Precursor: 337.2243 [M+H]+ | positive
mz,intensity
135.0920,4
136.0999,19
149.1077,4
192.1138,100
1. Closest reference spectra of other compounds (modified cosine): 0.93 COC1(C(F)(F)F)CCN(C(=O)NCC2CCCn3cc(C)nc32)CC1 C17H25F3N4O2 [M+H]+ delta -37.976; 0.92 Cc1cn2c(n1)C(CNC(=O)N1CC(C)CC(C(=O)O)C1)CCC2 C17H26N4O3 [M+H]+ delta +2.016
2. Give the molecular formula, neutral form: C17H28N4O3
3. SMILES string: CCOCC1CN(C(=O)NCC2CCCn3cc(C)nc32)CCO1
4. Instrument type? Bruker timsTOF Pro 2
5. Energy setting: 40 eV
6. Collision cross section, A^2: 185.3
